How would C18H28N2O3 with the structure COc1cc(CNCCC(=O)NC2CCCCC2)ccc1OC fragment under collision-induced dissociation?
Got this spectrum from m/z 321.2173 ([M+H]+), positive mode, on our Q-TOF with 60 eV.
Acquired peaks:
LARGE (over 30%): m/z 107.0495 [C7H7O+] 151.0759 [C9H11O2+]
MEDIUM (5 to 30%): m/z 77.0384 [C6H5+] 78.0459 [C6H6+] 79.0543 [C6H7+] 80.0620 [C6H8+] 90.0468 [C7H6+] 91.0544 [C7H7+] 105.0341 [C7H5O+] 106.0414 [C7H6O+] 118.0415 [C8H6O+] 135.0445 [C8H7O2+]
